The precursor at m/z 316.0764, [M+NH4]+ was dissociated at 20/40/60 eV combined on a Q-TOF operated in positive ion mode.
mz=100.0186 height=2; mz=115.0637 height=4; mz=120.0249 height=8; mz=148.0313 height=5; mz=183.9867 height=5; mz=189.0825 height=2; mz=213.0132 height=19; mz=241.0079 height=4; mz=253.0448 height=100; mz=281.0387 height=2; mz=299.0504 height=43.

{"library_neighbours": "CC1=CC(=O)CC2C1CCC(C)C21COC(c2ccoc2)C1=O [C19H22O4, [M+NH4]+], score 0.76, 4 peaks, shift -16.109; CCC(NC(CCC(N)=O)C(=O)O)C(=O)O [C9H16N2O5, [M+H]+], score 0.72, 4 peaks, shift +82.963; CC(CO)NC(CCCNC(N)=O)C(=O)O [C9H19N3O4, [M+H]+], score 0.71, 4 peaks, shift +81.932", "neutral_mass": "298.0424", "candidate_formulas": "C12H11FN2O4S (+0.7 ppm), C11H16ClFO4S (-5.4 ppm), C9H11N6O2PS (+8.0 ppm), C12H8F2N2O5 (+8.2 ppm), C9H13Cl2FN4O2 (+8.8 ppm); 69 CHNOPSFCl formulas within 10 ppm", "formula": "C12H11FN2O4S", "precursor_ion": "C12H15FN3O4S+", "fragments": "299.0504 C12H12FN2O4S+; 253.0448 C11H10FN2O2S+; 213.0132 C8H6FN2O2S+", "neutral_losses": "H3N (ammonia from the adduct) to 299.0504", "smiles": "C=CCN(CC(=O)O)S(=O)(=O)c1cccc(F)c1C#N"}
